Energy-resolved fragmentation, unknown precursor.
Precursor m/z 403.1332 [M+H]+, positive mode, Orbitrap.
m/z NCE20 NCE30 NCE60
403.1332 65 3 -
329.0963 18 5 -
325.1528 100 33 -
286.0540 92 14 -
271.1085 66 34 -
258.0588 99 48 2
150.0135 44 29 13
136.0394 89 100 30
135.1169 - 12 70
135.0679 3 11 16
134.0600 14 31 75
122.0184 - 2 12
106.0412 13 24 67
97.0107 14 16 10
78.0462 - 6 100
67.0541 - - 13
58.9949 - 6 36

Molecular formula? C20H22N2O5S
Canonical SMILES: CCOC(=O)C1CSC(Cc2ccc(OCc3ccc([N+](=O)[O-])cc3)cc2)N1
